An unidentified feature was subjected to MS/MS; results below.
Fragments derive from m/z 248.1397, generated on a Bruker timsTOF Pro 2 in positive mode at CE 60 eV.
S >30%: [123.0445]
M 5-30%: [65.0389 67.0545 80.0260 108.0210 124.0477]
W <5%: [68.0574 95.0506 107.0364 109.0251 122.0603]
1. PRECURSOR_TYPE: [M+H]+
2. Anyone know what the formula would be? C13H17N3O2
3. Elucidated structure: o1c(CC)ccc1C(=O)NC(C)Cn1cccn1
